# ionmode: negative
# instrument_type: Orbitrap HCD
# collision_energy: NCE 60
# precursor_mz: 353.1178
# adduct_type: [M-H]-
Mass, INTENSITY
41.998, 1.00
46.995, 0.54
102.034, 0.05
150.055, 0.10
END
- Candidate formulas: C11H21Cl2FN8 (+0.1 ppm), C16H22N2O5S (+0.4 ppm), C14H24FO7P (+2.0 ppm), C11H22F4N2O4S (+4.1 ppm), C11H23ClF4N4S (-4.9 ppm); 46 CHNOPSFCl formulas within 5 ppm
- What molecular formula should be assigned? C16H22N2O5S
- Interpreted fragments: 46.995 CH3S-; 41.998 CNO-
- What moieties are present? ester; amide; methoxy; thioether; benzene ring
- Can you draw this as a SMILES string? COC(=O)C(CCSC)NC(=O)CNC(=O)c1ccc(OC)cc1
